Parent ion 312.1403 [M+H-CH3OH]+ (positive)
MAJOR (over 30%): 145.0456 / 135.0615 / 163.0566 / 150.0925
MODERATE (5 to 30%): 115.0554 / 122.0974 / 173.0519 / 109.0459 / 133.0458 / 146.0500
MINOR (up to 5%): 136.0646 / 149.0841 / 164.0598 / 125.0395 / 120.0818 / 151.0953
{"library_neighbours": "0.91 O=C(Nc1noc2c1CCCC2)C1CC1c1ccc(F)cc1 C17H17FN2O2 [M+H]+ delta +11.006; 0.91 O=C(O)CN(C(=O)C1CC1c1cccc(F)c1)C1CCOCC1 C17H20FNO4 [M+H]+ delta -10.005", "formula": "C20H22FNO3", "fragments": "163.0566 C10H8FO+; 145.0456 C10H6F+; 135.0615 C9H8F+", "diagnostic_ions": "109.0459 = fluorobenzyl", "rdbe": "10", "groups": "amide; methoxy; benzene ring; pyrrolidine; furan; aryl fluoride", "smiles": "N1(C(=O)C2CC2c2ccc(F)cc2)CCCC1c1ccc(COC)o1", "instrument": "Bruker timsTOF Pro 2", "collision_energy": "40 eV", "ccs": "175.0"}
